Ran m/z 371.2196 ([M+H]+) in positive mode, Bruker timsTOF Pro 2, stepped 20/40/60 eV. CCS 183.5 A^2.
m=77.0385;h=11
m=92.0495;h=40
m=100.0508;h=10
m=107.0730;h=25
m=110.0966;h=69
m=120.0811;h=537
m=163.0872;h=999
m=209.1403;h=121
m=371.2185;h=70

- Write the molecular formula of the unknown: C19H26N6O2
- Assign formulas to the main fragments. 209.1403 C10H17N4O+, 163.0872 C9H11N2O+, 120.0811 C8H10N+
- Translate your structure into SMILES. Cc1ccc(CCNC(=O)N2CCC(C3CC3)C2c2n[nH]c(=O)n2C)nc1
